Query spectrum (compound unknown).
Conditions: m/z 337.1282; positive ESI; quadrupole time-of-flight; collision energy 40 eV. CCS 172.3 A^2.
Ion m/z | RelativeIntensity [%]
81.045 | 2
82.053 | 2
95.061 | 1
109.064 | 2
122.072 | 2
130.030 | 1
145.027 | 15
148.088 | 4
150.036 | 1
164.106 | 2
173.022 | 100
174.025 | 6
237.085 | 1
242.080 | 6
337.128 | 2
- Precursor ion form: [M+H]+
- What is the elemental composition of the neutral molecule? C16H15F3N4O
- Structure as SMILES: O=C(c1ccccc1C(F)(F)F)N1CCN(c2cnccn2)CC1
